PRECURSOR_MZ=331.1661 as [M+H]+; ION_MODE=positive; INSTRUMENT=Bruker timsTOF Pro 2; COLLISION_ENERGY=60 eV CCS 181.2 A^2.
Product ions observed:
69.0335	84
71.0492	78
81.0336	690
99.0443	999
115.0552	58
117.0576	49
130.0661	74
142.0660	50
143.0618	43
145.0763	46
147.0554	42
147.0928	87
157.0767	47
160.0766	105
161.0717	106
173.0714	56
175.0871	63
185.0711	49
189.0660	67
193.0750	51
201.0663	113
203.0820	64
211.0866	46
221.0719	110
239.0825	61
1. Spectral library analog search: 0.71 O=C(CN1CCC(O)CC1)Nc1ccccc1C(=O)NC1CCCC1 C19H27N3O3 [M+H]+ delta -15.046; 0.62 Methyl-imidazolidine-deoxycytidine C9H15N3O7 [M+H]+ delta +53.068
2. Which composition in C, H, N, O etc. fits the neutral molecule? C18H22N2O4
3. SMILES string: CCOC(=O)C1(C(=O)Nc2cccc(N3CCCC3=O)c2)CCC1
